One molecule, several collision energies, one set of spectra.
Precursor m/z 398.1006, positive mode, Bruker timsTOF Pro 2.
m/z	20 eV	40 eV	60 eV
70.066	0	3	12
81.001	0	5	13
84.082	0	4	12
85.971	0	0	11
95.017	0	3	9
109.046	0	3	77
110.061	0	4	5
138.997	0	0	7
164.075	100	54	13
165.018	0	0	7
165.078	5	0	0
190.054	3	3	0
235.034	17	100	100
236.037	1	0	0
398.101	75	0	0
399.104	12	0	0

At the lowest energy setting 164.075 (C6H14NO2S+) is the base peak; at the highest, 235.034 (C11H8FN2OS+) is.
1. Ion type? [M+H]+
2. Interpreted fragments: 235.034 C11H8FN2OS+; 164.075 C6H14NO2S+; 109.046 C7H6F+; 84.082 C5H10N+; 81.001 CH5O2S+; 70.066 C4H8N+
3. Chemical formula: C17H20FN3O3S2
4. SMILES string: O=S(C)(=O)CC1CCCN1C(=O)Nc1ncc(Cc2ccc(F)cc2)s1
